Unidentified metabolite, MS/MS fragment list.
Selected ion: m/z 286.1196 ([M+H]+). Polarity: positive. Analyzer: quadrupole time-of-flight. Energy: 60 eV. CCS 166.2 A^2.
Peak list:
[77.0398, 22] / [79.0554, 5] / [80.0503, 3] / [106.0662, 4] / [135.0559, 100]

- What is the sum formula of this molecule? C15H15N3O3
- Please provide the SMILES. O=C(NC(C(=O)O)c1ccccc1)c1n[nH]c2c1CCC2
